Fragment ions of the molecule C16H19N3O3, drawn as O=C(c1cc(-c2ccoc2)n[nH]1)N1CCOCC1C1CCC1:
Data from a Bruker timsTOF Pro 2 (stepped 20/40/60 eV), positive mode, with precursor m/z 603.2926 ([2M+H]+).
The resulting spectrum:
302.149: 100 / 161.034: 39 / 142.123: 16 / 161.039: 6 / 204.076: 4
CCS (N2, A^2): 234.6
